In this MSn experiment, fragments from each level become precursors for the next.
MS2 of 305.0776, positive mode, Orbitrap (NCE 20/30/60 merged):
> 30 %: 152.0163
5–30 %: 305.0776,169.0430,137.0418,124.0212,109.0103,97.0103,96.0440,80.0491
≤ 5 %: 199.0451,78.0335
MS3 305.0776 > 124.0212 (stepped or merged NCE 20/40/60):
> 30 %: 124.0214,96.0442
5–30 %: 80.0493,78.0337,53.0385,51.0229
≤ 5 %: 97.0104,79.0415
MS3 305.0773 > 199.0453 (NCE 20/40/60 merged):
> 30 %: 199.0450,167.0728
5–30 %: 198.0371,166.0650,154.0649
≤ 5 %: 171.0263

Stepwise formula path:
C15H17N2OS2+ -(C9H11NOS)-> C6H6NS+
Ion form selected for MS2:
[M+H]+
Which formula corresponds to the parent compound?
C15H16N2OS2
Structure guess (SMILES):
CSc1ncccc1C(=O)NCC1(c2ccsc2)CC1
